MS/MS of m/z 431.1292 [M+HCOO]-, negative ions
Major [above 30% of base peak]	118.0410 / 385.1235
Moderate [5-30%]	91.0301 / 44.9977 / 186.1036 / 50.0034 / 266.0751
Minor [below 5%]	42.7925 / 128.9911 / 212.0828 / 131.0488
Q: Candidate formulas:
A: C20H20ClFN4O (+0.1 ppm), C13H22N8O2S2 (+0.7 ppm), C15H17F3N6O3 (-1.1 ppm), C19H27ClO4S (-2.2 ppm), C13H17ClF2N10 (+4.1 ppm); 71 CHNOPSFCl formulas within 5 ppm
Q: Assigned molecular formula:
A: C20H20ClFN4O
Q: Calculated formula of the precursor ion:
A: C21H21ClFN4O3-
Q: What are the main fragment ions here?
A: 385.1235 C20H19ClFN4O-; 266.0751 C14H14ClFNO-; 186.1036 C11H12N3-; 118.0410 C6H4N3-; 91.0301 C5H3N2-; 50.0034 C3N-
Q: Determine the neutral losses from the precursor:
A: CH2O2 (formic acid from the adduct) to 385.1235
Q: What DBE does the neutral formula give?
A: 12
Q: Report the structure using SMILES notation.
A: CC(NC(=O)C1CCN(c2ccc(C#N)cn2)CC1)c1ccc(Cl)c(F)c1
Q: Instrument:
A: Orbitrap ID-X, MSn scans merged into one pseudo-MS2
Q: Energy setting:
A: NCE 15/20/40/60 merged
